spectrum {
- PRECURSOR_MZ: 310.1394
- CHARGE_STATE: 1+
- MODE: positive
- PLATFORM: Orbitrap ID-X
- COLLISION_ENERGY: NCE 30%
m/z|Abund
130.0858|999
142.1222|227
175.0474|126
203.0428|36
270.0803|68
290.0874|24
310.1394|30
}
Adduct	[M+H]+
Formula	C14H19N3O5
Groups	amide; alcohol; tertiary amine; nitro; benzene ring; pyrrolidine
Smiles	c1ccc([N+](=O)[O-])c(NC(=O)CCN2CC(O)CC2CO)c1
